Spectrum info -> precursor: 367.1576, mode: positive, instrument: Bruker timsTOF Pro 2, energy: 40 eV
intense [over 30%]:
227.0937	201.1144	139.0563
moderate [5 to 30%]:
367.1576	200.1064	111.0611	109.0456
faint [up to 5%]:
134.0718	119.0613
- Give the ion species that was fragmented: [M+H]+
- Give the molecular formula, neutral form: C20H19FN4O2
- Predicted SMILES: COc1ccc(F)cc1CC(=O)Nc1cccc(-c2nc(C3CC3)n[nH]2)c1
